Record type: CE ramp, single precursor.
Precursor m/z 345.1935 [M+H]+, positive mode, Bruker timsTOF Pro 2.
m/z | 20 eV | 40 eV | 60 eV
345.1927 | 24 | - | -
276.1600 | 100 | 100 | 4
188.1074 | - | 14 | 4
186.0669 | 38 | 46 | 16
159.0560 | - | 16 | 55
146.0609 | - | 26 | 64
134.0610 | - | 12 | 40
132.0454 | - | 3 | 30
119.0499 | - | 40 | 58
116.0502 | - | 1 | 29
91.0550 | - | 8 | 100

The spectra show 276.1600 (C16H22NO3+) as the strongest signal at low energy, with 91.0550 (C7H7+) taking its place at high energy.
Fragments: 276.1600 C16H22NO3+, 188.1074 C12H14NO+, 186.0669 C10H8N3O+, 146.0609 C9H8NO+, 134.0610 C8H8NO+, 132.0454 C8H6NO+, 119.0499 C8H7O+, 116.0502 C8H6N+
Formula: C18H24N4O3
Smiles: COCC1CN(C(=O)c2ccccc2Cn2cncn2)CC(C)(C)O1
